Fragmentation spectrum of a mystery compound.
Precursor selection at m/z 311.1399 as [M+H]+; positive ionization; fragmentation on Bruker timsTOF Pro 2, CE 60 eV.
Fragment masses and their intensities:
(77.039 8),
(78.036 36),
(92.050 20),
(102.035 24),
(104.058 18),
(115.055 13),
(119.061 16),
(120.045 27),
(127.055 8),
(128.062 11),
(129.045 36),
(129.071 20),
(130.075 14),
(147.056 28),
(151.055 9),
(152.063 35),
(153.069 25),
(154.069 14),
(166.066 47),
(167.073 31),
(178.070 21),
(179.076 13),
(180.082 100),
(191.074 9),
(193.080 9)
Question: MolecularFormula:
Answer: C18H18N2O3
Question: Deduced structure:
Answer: O(C)C(=O)c1ccc(C(=O)NC2CCC2c2ccccc2)cn1
